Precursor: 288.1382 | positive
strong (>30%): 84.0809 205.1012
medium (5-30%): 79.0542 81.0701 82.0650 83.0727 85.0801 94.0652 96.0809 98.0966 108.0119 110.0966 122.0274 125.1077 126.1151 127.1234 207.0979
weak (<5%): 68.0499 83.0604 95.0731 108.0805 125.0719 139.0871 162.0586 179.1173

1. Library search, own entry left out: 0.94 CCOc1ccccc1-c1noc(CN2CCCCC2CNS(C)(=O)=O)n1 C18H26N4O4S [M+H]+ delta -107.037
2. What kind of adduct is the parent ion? [M+H]+
3. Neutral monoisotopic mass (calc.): 287.1304
4. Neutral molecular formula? C12H21N3O3S
5. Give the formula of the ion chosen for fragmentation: C12H22N3O3S+
6. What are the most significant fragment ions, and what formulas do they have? 205.1012 C8H17N2O2S+, 127.1234 C7H15N2+, 122.0274 C3H8NO2S+, 110.0966 C7H12N+, 98.0966 C6H12N+, 96.0809 C6H10N+, 84.0809 C5H10N+, 81.0701 C6H9+
7. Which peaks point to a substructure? 84.0809 = tetrahydropyridinium (piperidine type)
8. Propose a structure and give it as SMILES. Cc1cc(CN2CCCCC2CNS(C)(=O)=O)no1
9. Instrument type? Bruker timsTOF Pro 2
10. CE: 40 eV
11. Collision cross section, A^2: 161.1
